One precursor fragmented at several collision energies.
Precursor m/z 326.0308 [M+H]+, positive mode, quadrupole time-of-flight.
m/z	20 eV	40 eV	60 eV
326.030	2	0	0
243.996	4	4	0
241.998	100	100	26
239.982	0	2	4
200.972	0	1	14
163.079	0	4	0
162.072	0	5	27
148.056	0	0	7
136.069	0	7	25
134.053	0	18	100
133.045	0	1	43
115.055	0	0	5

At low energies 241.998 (C10H10BrFN+) dominates the spectrum; 134.053 (C9H7F+) does so at high energies.
- Interpreted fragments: 241.998 C10H10BrFN+, 200.972 C8H7BrF+, 162.072 C10H9FN+, 136.069 C9H9F+, 134.053 C9H7F+, 133.045 C9H6F+
- Suggest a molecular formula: C13H13BrFN3O
- State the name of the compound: 5-bromo-8-fluoro-2-[(5-methyl-1,3,4-oxadiazol-2-yl)methyl]-1,2,3,4-tetrahydroisoquinoline
- Identify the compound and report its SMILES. Cc1nnc(CN2CCc3c(Br)ccc(F)c3C2)o1
